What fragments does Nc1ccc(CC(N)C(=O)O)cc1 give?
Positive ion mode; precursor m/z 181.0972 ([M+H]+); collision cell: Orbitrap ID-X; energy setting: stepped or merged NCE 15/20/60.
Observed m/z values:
high (>30%): 94.0649 122.0599 164.0706 | mid (5-30%): 91.0540 93.0571 95.0489 106.0650 118.0650 119.0729 120.0806 135.0916 | low (<5%): 103.0541
